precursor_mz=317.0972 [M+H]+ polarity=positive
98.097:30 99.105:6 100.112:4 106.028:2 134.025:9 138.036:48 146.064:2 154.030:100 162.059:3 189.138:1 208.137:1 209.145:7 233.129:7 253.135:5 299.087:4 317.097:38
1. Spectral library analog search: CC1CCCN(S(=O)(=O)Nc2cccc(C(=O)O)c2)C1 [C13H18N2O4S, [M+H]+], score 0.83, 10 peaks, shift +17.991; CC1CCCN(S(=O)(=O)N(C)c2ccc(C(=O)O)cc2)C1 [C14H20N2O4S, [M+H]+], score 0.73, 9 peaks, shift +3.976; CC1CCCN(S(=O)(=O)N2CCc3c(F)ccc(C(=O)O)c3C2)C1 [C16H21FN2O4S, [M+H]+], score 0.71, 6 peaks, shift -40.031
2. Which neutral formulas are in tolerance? C11H11F3N6O2 (+1.2 ppm), C13H17FN2O4S (+2.0 ppm), C14H18F2N2S2 (+6.3 ppm), C9H10F6N6 (+8.9 ppm); 64 CHNOPSFCl formulas within 10 ppm
3. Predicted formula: C13H17FN2O4S
4. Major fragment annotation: 154.030 C7H5FNO2+; 138.036 C7H5FNO+; 98.097 C6H12N+
5. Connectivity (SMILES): CC1CCN(S(=O)(=O)Nc2ccc(F)c(C(=O)O)c2)CC1
6. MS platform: Bruker timsTOF Pro 2
7. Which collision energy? 20 eV
8. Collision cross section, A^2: 167.1
